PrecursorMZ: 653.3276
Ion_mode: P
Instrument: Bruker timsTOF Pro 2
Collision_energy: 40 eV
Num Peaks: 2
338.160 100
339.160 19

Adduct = [2M+Na]+
Formula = C16H21N5O2
Fragments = 338.160 C16H21N5NaO2+
